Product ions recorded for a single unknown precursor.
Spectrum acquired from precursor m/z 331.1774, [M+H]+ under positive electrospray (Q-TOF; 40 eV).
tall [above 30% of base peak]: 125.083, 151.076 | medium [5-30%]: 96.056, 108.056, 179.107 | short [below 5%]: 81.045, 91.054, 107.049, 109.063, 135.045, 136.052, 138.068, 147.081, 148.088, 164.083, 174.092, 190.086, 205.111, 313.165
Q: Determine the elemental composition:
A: C17H22N4O3
Q: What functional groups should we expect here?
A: amide; methoxy; aniline nitrogen; benzene ring; pyrimidine
Q: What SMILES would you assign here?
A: c1c(CC(C)C(=O)NCc2nccc(N)n2)ccc(OC)c1OC
